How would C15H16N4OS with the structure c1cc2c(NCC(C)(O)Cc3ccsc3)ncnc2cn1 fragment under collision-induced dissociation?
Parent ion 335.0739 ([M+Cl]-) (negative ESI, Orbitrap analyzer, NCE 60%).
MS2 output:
117.045/42;132.056/471 (C7H6N3-);143.036/41 (C7H3N4-);145.051/261 (C7H5N4-);148.051/63;157.051/21 (C8H5N4-);158.059/59 (C8H6N4-);159.067/905 (C8H7N4-);173.082/32 (C9H9N4-);174.066/34 (C9H8N3O-);183.067/40 (C10H7N4-);186.054/33 (C9H6N4O-);186.103/159 (C11H12N3-);201.077/999 (C10H9N4O-);281.085/20 (C15H13N4S-)
